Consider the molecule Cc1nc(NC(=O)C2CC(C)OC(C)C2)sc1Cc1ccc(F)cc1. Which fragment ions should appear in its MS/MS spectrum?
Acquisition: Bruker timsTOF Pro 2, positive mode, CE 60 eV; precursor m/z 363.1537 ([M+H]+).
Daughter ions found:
83.029 4
95.086 4
109.045 100
127.033 3
127.055 3
146.053 5
147.061 6
149.064 4
153.016 4
164.087 3
179.034 2
223.071 76
249.050 13
Collision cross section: 191.0
